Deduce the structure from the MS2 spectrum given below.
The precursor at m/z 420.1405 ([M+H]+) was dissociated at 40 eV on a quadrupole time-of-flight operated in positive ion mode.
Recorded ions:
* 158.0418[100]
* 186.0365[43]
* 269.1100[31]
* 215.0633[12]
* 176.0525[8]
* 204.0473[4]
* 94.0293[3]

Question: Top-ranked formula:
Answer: C17H23F2N3O5S
Question: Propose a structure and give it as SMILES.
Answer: O=C(c1cccc(OCC(F)F)n1)N1CCCC(S(=O)(=O)N2CCOCC2)C1
Question: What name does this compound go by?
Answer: 4-({1-[6-(2,2-difluoroethoxy)pyridine-2-carbonyl]piperidin-3-yl}sulfonyl)morpholine
